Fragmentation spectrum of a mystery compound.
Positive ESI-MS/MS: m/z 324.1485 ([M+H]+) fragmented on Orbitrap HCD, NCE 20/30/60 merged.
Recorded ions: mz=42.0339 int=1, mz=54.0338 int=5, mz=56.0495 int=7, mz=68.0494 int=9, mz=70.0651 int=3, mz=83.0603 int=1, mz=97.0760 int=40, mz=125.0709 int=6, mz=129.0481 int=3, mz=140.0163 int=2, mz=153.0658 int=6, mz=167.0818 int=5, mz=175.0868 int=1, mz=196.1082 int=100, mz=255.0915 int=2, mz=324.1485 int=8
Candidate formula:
C14H21N5O2S
Proposed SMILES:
CCN1C(=O)C2CN(Cc3nc(C(C)C)ns3)CCN2C1=O
